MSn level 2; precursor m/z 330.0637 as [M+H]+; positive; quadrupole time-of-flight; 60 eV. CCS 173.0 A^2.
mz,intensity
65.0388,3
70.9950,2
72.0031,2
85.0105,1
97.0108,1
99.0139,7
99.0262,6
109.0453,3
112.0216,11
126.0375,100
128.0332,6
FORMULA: C14H16FNO3S2
FRAGMENTS: 126.0375 C6H8NS+; 112.0216 C5H6NS+; 109.0453 C7H6F+; 99.0139 C4H5NS+
DIAGNOSTIC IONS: 109.0453 = fluorobenzyl
SMILES: COc1ccc(F)cc1CS(=O)(=O)CCc1scnc1C
